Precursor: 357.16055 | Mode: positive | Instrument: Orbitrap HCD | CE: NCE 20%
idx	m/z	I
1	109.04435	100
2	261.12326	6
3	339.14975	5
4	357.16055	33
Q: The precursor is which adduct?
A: [M+H]+
Q: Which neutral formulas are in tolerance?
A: C10H19F3N8O3 (+0.1 ppm), C20H21FN2O3 (-1.0 ppm), C16H25F4O2P (+1.2 ppm), C15H30ClO5P (+3.7 ppm), C18H21ClN6 (+4.6 ppm); 35 CHNOPSFCl formulas within 5 ppm
Q: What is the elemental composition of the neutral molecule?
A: C20H21FN2O3
Q: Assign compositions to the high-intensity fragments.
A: 339.14975 C20H20FN2O2+, 261.12326 C14H17N2O3+, 109.04435 C7H6F+
Q: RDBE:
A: 11
Q: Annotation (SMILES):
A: O=C(COc1ccccc1)NCC1CC(=O)N(Cc2ccc(F)cc2)C1
